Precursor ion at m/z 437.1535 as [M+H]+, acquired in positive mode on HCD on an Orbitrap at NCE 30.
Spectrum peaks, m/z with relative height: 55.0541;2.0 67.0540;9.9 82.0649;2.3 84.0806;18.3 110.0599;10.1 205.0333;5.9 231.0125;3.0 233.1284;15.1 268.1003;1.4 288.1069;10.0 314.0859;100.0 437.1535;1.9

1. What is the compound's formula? C19H19F3N6O3
2. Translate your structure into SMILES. COc1ccccc1NC(=O)N1CCC(COc2ccc3nnc(C(F)(F)F)n3n2)C1
